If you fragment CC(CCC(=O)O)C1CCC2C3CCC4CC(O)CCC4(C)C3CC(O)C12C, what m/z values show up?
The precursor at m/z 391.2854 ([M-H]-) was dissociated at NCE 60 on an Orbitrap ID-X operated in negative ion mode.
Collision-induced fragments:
69.0341:21[C4H5O-] 311.2358:7[C22H31O-] 317.2832:7[C22H37O-] 325.2526:7[C23H33O-] 327.2682:55[C23H35O-] 329.2829:11[C23H37O-] 343.2632:86[C23H35O2-] 345.2787:100[C23H37O2-] 347.2941:15[C23H39O2-] 355.2633:21[C24H35O2-] 391.2842:45[C24H39O4-]
